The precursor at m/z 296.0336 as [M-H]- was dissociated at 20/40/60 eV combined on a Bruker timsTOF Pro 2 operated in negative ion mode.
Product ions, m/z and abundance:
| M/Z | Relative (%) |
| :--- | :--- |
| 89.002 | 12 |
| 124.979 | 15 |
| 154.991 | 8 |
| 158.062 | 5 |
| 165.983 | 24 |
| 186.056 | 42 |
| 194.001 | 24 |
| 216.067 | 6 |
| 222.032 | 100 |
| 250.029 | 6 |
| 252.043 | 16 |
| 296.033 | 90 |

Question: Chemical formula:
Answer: C13H12ClNO5
Question: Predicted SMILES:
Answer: C(=O)(O)C1CCCN1C(=O)c1cc(Cl)c2c(c1)OCO2
Question: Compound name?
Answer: (2R)-1-(7-chloro-1,3-dioxaindane-5-carbonyl)pyrrolidine-2-carboxylic acid
